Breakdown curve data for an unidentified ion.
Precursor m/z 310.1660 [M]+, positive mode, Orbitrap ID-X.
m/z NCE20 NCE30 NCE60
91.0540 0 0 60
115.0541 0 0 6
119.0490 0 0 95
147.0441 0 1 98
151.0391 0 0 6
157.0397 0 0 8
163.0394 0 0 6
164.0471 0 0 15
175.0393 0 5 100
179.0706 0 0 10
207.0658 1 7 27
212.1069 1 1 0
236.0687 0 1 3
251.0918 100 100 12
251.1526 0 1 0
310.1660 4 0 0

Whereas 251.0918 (C13H15O5+) is the most intense fragment under gentle conditions, 175.0393 (C10H7O3+) prevails under harsh ones.
{"fragments": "251.0918 C13H15O5+, 207.0658 C11H11O4+, 175.0393 C10H7O3+, 164.0471 C9H8O3+, 147.0441 C9H7O2+, 119.0490 C8H7O+, 91.0540 C7H7+", "formula": "C16H24NO5+", "class": "Hydroxycinnamic acids and derivatives", "np_class": "Shikimates and Phenylpropanoids; Phenylpropanoids (C6-C3)", "smiles": "COc1cc(C=CC(=O)OCC[N+](C)(C)C)cc(OC)c1O", "name": "sinapine iodide", "reported_from": "Arabidopsis thaliana, Brassica napus, Isatis quadrialata, among others"}
